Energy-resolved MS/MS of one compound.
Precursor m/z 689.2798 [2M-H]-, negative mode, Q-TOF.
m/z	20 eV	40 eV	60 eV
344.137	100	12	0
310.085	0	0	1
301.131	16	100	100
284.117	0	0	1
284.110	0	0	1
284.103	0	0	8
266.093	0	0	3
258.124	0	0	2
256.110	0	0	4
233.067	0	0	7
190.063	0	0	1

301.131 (C15H17N4O3-) becomes the base peak at high energy, while 344.137 (C16H18N5O4-) holds that role at low energy.
1. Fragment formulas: 344.137 C16H18N5O4-, 301.131 C15H17N4O3-
2. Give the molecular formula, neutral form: C16H19N5O4
3. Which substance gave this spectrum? 2-[(1-cyclopentyl-2-oxo-2,3-dihydro-1H-1,3-benzodiazol-5-yl)formamido]propanediamide
4. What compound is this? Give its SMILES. NC(=O)C(NC(=O)c1ccc2c(c1)[nH]c(=O)n2C1CCCC1)C(N)=O
